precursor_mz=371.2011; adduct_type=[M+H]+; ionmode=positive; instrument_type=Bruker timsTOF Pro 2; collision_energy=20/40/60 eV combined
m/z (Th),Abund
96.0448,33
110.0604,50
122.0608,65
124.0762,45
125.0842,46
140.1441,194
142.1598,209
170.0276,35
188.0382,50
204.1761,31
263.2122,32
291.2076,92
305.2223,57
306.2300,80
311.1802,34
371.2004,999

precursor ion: C18H31N2O4S+
fragments: 291.2076 C17H27N2O2+; 142.1598 C9H20N+; 140.1441 C9H18N+
formula: C18H30N2O4S
rdbe: 5
smiles: CC(=O)N1CC2(C1)C(C(=O)N1CC(C)(C)CC(C)(C)C1)CCS2(=O)=O
